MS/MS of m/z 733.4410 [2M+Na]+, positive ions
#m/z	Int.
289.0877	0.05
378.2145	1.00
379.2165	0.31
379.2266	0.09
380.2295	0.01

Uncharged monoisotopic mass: 355.2260. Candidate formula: C21H29N3O2. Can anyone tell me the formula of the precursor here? C42H58N6NaO4+. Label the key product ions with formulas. 378.2145 C21H29N3NaO2+. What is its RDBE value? 9. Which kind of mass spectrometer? Bruker timsTOF Pro 2. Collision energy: 40 eV. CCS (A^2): 264.4.
